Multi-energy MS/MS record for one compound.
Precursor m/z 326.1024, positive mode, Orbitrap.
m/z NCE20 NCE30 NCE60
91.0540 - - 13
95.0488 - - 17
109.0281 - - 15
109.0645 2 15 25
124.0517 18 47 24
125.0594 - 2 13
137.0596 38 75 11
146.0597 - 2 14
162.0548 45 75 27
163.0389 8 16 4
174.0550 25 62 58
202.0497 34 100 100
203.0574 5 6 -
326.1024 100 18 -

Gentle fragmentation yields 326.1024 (C18H16NO5+) as the main ion, while stronger fragmentation makes 202.0497 (C11H8NO3+) the main ion.
In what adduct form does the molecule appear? [M+H]+. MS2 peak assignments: 202.0497 C11H8NO3+; 174.0550 C10H8NO2+; 163.0389 C9H7O3+; 162.0548 C9H8NO2+; 146.0597 C9H8NO+; 137.0596 C8H9O2+; 125.0594 C7H9O2+; 124.0517 C7H8O2+. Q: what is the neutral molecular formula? C18H15NO5. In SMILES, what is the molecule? COc1ccc(OCC(=O)Nc2cc(=O)oc3ccccc23)cc1.
